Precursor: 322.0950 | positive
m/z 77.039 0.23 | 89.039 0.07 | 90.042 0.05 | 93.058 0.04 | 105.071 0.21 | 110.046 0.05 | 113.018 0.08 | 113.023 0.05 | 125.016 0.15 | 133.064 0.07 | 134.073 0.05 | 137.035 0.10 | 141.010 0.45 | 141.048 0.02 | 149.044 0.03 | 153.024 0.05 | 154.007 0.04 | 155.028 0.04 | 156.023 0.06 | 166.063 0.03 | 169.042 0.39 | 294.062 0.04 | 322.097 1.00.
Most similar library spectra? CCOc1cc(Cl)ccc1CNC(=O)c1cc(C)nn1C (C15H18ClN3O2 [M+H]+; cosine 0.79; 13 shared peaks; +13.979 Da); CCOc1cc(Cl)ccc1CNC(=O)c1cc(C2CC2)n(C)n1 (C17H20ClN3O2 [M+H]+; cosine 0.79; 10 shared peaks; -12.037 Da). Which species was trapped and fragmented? [M+H]+. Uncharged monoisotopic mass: 321.0880. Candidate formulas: C15H16ClN3O3 (-0.9 ppm), C12H20Cl2F3NO (+1.0 ppm), C14H21Cl2NO3 (-6.6 ppm); 63 CHNOPSFCl formulas within 10 ppm. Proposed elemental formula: C15H16ClN3O3. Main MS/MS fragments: 141.010 C7H6ClO+, 105.071 C8H9+, 77.039 C6H5+. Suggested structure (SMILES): CCOc1cc(Cl)ccc1CNC(=O)c1ccc(=O)n(C)n1. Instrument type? Bruker timsTOF Pro 2. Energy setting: stepped 20/40/60 eV. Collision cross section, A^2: 183.8.
